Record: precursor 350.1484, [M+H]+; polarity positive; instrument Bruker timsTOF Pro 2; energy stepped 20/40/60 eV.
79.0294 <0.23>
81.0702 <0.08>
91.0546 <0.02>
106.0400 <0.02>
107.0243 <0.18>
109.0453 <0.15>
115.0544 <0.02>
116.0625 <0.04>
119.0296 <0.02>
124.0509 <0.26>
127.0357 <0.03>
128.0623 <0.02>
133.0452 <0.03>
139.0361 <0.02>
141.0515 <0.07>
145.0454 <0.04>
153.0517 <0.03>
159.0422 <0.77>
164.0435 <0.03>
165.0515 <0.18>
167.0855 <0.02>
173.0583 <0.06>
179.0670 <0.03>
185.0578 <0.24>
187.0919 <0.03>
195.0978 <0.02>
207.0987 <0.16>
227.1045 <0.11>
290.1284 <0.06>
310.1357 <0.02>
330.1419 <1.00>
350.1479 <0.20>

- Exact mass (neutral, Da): 349.1402
- Possible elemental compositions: C14H20N7O2P (-1.4 ppm), C18H18F3N3O (+2.7 ppm), C17H29Cl2NS (+3.9 ppm), C12H20FN5O6 (+3.9 ppm), C15H27NO4S2 (+8.5 ppm); 62 CHNOPSFCl formulas within 10 ppm
- Molecular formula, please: C18H18F3N3O
- Which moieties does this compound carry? amide, benzene ring, trifluoromethyl
- Elucidated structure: O=C(NCC1(c2cccc(C(F)(F)F)c2)CCCC1)c1cnccn1
